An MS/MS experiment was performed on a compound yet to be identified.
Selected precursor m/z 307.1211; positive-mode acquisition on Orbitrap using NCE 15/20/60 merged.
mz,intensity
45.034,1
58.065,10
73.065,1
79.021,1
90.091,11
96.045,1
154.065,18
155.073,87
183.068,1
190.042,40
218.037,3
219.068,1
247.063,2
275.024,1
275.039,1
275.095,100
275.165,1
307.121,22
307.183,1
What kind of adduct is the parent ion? [M+H]+
Loss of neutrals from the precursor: CH4O (methanol) to 275.095
Formula: C16H19ClN2O2
Putative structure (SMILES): COCCCNC(=O)Cc1cccn1-c1cccc(Cl)c1
